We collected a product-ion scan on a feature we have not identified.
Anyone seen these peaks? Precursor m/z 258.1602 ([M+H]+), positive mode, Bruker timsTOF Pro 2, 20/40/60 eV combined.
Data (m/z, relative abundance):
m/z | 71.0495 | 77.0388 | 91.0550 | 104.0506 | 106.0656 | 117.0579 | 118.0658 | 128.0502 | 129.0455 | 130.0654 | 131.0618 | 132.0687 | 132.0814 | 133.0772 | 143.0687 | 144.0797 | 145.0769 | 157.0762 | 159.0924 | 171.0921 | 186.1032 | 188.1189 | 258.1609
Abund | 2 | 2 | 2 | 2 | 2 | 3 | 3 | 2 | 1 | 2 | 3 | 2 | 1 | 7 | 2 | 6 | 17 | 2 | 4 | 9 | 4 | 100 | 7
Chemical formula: C15H19N3O. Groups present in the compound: amide, aniline nitrogen, nitrile, benzene ring, piperazine. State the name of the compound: 2-[4-(2-methylpropanoyl)piperazin-1-yl]benzonitrile. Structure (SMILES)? CC(C)C(=O)N1CCN(c2ccccc2C#N)CC1.
